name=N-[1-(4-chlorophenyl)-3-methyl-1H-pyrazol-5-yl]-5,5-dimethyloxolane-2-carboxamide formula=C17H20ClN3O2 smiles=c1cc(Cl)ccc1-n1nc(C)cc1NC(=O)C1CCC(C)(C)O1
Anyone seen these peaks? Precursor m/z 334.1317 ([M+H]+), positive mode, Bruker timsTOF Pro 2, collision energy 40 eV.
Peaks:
m/e,Relative,ion
79.054,6,C6H7+
81.070,38,C6H9+
99.081,6,C6H11O+
132.069,25,
140.026,6,
167.037,13,
168.036,5,
208.064,100,C10H11ClN3+
234.043,27,C11H9ClN3O+
288.126,18,C16H19ClN3+
CCS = 178.5
